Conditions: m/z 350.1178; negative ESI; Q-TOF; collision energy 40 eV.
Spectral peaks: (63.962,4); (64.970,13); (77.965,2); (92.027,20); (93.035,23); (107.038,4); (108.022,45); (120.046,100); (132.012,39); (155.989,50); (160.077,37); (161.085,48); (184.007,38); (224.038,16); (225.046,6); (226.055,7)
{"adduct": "[M-H]-", "candidate_formulas": "C16H21N3O4S (-0.6 ppm), C13H25ClF3NO2S (+1.2 ppm), C13H19F2N3O6 (+2.5 ppm), C10H21ClF3N5O3 (-9.8 ppm); 75 CHNOPSFCl formulas within 10 ppm", "formula": "C16H21N3O4S", "fragments": "184.007 C7H6NO3S-, 132.012 C4H6NO2S-, 93.035 C6H5O-", "smiles": "O=S(=O)(NCC1CC1)c1ccc(OCc2nnc(C(C)C)o2)cc1", "name": "N-(cyclopropylmethyl)-4-{[5-(propan-2-yl)-1,3,4-oxadiazol-2-yl]methoxy}benzene-1-sulfonamide"}
